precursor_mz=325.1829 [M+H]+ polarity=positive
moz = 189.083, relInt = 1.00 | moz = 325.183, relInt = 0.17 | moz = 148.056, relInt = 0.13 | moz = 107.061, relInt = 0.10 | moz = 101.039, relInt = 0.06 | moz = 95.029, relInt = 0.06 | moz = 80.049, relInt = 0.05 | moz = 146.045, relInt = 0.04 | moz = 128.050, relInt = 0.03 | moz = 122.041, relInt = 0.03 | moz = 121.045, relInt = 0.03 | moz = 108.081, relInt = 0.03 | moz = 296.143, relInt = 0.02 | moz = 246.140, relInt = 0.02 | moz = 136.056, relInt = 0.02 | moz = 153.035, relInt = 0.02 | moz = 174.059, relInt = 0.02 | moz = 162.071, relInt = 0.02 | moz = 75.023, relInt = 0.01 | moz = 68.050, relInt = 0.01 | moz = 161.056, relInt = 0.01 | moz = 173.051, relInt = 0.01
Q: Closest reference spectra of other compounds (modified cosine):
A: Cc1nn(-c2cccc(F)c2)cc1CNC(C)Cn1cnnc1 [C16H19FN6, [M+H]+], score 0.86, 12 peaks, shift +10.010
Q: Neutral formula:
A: C19H21FN4
Q: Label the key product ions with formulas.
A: 189.083 C11H10FN2+, 107.061 C6H7N2+, 101.039 C8H5+, 95.029 C6H4F+, 80.049 C5H6N+
Q: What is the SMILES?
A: CCC(NCc1cn(-c2cccc(F)c2)nc1C)c1ccncc1
Q: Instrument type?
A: Bruker timsTOF Pro 2
Q: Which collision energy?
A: stepped 20/40/60 eV
Q: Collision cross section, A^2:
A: 174.8
